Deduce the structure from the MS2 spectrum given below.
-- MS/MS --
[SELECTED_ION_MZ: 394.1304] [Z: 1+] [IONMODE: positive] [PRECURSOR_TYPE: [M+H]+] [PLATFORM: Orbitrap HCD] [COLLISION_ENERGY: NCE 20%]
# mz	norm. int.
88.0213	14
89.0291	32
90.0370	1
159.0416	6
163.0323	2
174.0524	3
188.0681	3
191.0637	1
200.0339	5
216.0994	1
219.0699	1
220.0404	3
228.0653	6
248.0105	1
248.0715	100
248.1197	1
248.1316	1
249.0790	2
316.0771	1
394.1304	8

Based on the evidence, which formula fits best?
C18H18F3N5S
Structure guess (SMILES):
FC(F)(F)c1ccccc1CNCCCSc1nnnn1-c1ccccc1
